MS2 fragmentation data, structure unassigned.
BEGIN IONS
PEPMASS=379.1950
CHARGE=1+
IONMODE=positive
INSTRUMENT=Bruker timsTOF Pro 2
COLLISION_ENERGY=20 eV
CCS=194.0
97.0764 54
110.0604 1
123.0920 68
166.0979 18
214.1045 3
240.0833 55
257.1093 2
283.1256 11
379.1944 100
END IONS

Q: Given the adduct [M+H]+, what is the neutral mass? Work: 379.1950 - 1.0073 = 378.1877 Da.
Of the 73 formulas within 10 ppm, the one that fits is C19H24F2N4O2 (+2.6 ppm, RDBE 9).
Fragment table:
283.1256 C14H17F2N2O2+, loss of C5H8N2
240.0833 C12H12F2NO2+, loss of C7H13N3
214.1045 C11H14F2NO+, loss of C8H11N3O
166.0979 C8H12N3O+, loss of C11H13F2NO
123.0920 C7H11N2+, loss of C12H14F2N2O2
97.0764 C5H9N2+, loss of C14H16F2N2O2
Assign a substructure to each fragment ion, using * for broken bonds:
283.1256 *C(C)NC(=O)N1CCC(Oc2ccc(F)cc2F)CC1
240.0833 *C(=O)N1CCC(Oc2ccc(F)cc2F)CC1
214.1045 *N1CCC(Oc2ccc(F)cc2F)CC1
166.0979 *C(=O)NC(C)c1cn(C)nc1C
Result: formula C19H24F2N4O2, SMILES Cc1nn(C)cc1C(C)NC(=O)N1CCC(Oc2ccc(F)cc2F)CC1
